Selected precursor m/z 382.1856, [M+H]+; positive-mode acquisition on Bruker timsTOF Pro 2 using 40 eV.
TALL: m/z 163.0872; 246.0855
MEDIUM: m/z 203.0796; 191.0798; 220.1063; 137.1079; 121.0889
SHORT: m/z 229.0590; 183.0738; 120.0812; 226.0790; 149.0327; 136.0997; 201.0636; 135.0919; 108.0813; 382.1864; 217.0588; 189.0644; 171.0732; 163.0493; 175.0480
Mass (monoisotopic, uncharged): 381.1776. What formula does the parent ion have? C18H23F3N5O+. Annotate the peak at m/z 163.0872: C9H11N2O+. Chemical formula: C18H22F3N5O. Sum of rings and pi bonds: 9. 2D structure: Cc1cc(CNC(=O)N2CCCC(c3ncc(C(F)(F)F)[nH]3)C2)cc(C)n1. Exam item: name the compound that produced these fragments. N-[(2,6-dimethylpyridin-4-yl)methyl]-3-[5-(trifluoromethyl)-1H-imidazol-2-yl]piperidine-1-carboxamide.
